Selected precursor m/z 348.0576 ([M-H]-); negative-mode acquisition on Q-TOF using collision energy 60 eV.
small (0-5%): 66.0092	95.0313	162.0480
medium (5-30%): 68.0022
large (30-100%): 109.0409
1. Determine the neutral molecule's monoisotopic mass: 349.0645
2. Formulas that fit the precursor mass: C14H12FN5O3S (+1.1 ppm), C15H5F2N9 (+3.7 ppm), C12H14F6NO2P (-5.0 ppm), C15H21Cl2NO2S (-6.1 ppm), C11H13ClF5N3O2 (+9.3 ppm); 104 CHNOPSFCl formulas within 10 ppm
3. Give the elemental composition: C14H12FN5O3S
4. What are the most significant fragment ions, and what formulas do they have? 162.0480 C8H5FN3-, 109.0409 C5H5N2O-, 68.0022 C2N2O-
5. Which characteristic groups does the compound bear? sulfone; benzene ring; aryl fluoride
6. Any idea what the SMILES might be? O=S(=O)(Cc1noc(C2CC2)n1)c1nnc(-c2ccccc2F)[nH]1
